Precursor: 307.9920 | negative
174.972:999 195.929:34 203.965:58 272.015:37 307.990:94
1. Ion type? [M-H]-
2. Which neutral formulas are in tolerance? C11H13Cl2NO3S (-0.1 ppm), C10H13ClNO4PS (+0.4 ppm), C6H10ClF2N3O5S (-1.6 ppm), C10H5ClFN7S (-2.2 ppm); 32 CHNOPSFCl formulas within 5 ppm
3. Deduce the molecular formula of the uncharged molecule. C11H13Cl2NO3S
4. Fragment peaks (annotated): 272.015 C11H11ClNO3S-
5. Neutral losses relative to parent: ClH (hydrogen chloride) to 272.015
6. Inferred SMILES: C(=O)(NS(=O)(=O)c1c(Cl)ccc(C)c1Cl)C(C)C
7. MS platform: Orbitrap ID-X
8. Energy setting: NCE 20%
